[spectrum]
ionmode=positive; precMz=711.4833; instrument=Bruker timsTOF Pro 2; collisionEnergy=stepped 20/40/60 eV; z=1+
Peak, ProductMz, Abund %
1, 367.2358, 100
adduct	[2M+Na]+
formula	C21H32N2O2
fragments	367.2358 C21H32N2NaO2+
